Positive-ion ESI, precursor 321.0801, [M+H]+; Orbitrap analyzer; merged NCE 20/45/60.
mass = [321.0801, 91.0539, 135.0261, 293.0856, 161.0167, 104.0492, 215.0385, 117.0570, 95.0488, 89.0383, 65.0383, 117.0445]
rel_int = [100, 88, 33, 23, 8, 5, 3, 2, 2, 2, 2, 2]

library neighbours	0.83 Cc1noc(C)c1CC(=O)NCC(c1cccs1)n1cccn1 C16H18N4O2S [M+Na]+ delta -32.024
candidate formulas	C17H12N4OS (-1.1 ppm), C11H11F3N4O4 (-1.3 ppm), C17H18ClO2P (-1.5 ppm), C18H13N2O2P (+4.2 ppm); 37 CHNOPSFCl formulas within 5 ppm
formula	C17H12N4OS
precursor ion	C17H13N4OS+
fragments	293.0856 C16H13N4S+; 91.0539 C7H7+
smiles	c1(-c2ccccc2)nnc2sc(Cc3ccccc3)nn2c1=O
